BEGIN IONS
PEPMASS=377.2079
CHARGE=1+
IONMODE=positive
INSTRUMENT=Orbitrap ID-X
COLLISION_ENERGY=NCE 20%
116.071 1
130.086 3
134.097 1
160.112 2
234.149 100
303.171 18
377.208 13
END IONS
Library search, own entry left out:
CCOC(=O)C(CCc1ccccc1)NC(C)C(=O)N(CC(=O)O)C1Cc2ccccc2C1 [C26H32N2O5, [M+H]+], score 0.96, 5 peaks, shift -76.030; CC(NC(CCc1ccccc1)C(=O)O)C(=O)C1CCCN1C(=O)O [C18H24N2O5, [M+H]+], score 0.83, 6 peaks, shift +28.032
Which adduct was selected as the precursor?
[M+H]+
What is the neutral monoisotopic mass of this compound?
376.1998
What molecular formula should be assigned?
C20H28N2O5
Classification:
Carboxylic acids and derivatives / Amino acids, peptides, and analogues
Candidate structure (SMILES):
CCOC(=O)C(CCc1ccccc1)NC(C)C(=O)N1CCCC1C(=O)O
What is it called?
enalapril
